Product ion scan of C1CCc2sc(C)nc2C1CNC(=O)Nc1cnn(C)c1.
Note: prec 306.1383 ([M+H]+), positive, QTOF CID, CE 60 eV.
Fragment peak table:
- big peaks (30-100%): 91.0548; 125.0429; 166.0695; 97.0113
- mid-size peaks (5-30%): 150.0382; 81.0702; 126.0390; 108.0814; 152.0539; 164.0543; 154.0690; 79.0548; 132.0814; 110.0194; 123.0268; 93.0580
CCS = 173.5
